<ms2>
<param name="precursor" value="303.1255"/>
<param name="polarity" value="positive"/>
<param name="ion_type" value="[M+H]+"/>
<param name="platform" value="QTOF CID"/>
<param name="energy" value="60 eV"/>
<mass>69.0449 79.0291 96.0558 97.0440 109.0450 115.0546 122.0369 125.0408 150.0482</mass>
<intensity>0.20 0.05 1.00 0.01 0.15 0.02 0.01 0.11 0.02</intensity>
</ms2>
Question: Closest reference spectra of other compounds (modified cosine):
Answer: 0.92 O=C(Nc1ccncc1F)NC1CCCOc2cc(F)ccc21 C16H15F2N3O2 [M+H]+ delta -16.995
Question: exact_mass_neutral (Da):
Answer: 302.1179
Question: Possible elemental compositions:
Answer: C15H15FN4O2 (+1.1 ppm), C14H20ClFN2O2 (-5.0 ppm), C10H15F5N4O (+5.4 ppm), C9H20ClFN4O4 (+8.3 ppm); 42 CHNOPSFCl formulas within 10 ppm
Question: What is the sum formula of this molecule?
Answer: C15H15FN4O2
Question: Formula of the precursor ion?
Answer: C15H16FN4O2+
Question: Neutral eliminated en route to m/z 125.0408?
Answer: C8H10N4O
Question: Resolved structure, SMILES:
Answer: O=C(Nc1ccncn1)NC1CCCOc2cc(F)ccc21
Question: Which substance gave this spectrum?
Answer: 3-(8-fluoro-2,3,4,5-tetrahydro-1-benzoxepin-5-yl)-1-(pyrimidin-4-yl)urea
